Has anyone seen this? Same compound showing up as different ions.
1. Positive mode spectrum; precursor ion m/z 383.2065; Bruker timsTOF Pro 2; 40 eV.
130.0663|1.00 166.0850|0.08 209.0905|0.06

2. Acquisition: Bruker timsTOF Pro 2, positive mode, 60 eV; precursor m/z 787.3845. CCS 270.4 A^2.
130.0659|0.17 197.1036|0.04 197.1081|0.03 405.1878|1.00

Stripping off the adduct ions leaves 382.1992 from 383.2065 as [M+H]+; 382.1976 from 787.3845 as [2M+Na]+.
Formula	C19H25F3N4O
Fragments	from the [M+H]+ precursor, 209.0905 C8H12F3N2O+, 166.0850 C7H11F3N+
Smiles	CCN(Cc1ccc2[nH]ccc2c1)C(=O)NC1CCN(CC(F)(F)F)CC1
